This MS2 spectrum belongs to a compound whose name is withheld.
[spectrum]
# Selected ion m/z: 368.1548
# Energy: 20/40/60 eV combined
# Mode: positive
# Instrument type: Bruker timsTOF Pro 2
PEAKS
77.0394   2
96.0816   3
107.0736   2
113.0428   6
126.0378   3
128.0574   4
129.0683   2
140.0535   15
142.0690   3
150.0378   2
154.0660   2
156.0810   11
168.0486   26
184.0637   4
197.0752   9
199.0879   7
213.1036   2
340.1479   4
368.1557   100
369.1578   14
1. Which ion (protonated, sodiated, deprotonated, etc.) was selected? [M+H]+
2. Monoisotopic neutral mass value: 367.1467
3. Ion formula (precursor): C19H22N5OS+
4. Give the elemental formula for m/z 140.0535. C7H10NS+
5. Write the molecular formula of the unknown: C19H21N5OS
6. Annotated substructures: amide, benzene ring, thiazole
7. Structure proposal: CC(C)(C)c1ncsc1C(=O)N1CCc2c(nnn2-c2ccccc2)C1
8. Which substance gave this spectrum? 4-tert-butyl-5-{1-phenyl-1H,4H,5H,6H,7H-[1,2,3]triazolo[4,5-c]pyridine-5-carbonyl}-1,3-thiazole
